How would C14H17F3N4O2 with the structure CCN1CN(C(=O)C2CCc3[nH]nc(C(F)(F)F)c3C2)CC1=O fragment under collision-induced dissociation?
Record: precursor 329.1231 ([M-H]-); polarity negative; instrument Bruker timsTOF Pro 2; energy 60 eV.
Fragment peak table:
```
91.0307 (9)
93.0152 (29)
129.0468 (9)
141.0281 (8)
142.0403 (14)
143.0613 (57)
144.0560 (11)
149.0517 (10)
161.0337 (100)
168.0524 (59)
170.0720 (40)
187.0478 (9)
```
